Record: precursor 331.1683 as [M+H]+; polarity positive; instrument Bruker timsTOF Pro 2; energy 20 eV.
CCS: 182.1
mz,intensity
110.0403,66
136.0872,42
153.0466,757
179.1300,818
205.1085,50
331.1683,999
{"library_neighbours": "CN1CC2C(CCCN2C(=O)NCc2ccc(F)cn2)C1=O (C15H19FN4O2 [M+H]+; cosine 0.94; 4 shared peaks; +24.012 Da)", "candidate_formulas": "C16H19FN6O (+1.8 ppm), C12H27FN2O5S (-4.4 ppm), C18H25F3S (-5.7 ppm), C18H22N2O4 (+9.3 ppm); 48 CHNOPSFCl formulas within 10 ppm", "formula": "C16H19FN6O", "fragments": "205.1085 C10H13N4O+; 153.0466 C7H6FN2O+; 136.0872 C7H10N3+; 110.0403 C6H5FN+", "smiles": "Cc1nccc(N2CCN(C(=O)NCc3ncccc3F)CC2)n1"}
